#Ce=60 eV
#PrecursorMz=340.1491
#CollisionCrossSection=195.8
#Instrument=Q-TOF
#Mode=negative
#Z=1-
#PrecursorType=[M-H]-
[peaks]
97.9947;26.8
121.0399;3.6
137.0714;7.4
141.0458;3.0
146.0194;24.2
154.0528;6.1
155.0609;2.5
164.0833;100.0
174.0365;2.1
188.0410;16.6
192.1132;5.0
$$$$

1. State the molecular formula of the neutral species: C19H23N3OS
2. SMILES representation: O=C(Nc1nc(Cc2ccccc2)cs1)C1CCN(C2CC2)CC1
